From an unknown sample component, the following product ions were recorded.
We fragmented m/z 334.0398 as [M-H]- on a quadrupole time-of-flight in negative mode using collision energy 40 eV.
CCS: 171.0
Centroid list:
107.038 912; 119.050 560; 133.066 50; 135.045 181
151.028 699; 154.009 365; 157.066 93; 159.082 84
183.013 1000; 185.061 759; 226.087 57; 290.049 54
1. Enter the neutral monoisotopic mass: 335.0464
2. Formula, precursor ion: C15H12NO6S-
3. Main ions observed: 290.049 C14H12NO4S-; 183.013 C8H7O3S-; 154.009 C7H6O2S-; 151.028 C7H5NO3-; 119.050 C8H7O-; 107.038 C6H5NO-
4. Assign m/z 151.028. C7H5NO3-
5. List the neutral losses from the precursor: CO2 (carbon dioxide) to 290.049
6. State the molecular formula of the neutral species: C15H13NO6S
7. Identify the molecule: 4-(1,3-dihydro-2-benzofuran-5-sulfonamido)-2-hydroxybenzoic acid
8. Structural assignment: O=C(O)c1ccc(NS(=O)(=O)c2ccc3c(c2)COC3)cc1O
